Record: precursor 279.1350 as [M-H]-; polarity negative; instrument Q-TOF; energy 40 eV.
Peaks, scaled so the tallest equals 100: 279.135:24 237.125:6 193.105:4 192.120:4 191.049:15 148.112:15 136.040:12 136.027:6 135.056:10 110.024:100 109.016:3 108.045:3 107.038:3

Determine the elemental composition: C14H20N2O4. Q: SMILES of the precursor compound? CC(C)CC1COCCN1C(=O)c1cc(O)cc(O)n1.
